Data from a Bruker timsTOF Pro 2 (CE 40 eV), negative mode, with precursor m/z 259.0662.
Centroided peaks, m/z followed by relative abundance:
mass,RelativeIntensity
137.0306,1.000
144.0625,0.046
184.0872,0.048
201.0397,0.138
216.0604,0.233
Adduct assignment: [M-H]-
What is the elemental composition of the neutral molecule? C12H12N4OS
Note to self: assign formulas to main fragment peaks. 216.0604 C11H10N3S-, 137.0306 C7H7NS-
What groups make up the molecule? urea, benzene ring, pyrimidine
Q: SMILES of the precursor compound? Cc1cc(Sc2ncccn2)ccc1NC(N)=O
